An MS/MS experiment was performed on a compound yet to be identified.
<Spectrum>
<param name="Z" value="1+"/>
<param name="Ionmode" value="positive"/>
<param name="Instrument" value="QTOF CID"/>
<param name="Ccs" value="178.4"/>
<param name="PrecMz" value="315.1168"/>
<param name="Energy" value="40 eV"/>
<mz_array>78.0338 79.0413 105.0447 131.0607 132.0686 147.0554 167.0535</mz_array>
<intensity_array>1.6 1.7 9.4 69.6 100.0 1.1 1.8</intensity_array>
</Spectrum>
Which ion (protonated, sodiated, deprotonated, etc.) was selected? [M+H]+
Uncharged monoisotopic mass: 314.1089
What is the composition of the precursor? C17H19N2O2S+
Fragment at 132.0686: C8H8N2+
Empirical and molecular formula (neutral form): C17H18N2O2S
Proposed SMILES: CC(C)c1ccc(S(=O)(=O)Cc2cn3ccccc3n2)cc1
